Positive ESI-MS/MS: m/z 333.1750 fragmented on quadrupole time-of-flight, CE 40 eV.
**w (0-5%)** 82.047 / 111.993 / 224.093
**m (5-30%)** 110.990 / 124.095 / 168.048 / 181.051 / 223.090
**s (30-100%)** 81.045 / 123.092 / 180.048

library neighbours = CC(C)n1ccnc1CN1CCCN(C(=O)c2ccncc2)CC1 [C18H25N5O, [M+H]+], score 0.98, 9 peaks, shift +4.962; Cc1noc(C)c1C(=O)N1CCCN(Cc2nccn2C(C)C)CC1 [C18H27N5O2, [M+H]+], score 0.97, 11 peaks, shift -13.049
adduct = [M+H]+
candidate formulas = C18H30Cl2O (+1.1 ppm), C17H24N4OS (+1.9 ppm), C9H23ClF2N8O (+7.8 ppm), C8H23F2N8O2P (+8.3 ppm); 35 CHNOPSFCl formulas within 10 ppm
formula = C17H24N4OS
precursor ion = C17H25N4OS+
fragments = 180.048 C9H10NOS+, 123.092 C7H11N2+, 81.045 C4H5N2+
smiles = CC(C)n1ccnc1CN1CCCN(C(=O)c2ccsc2)CC1
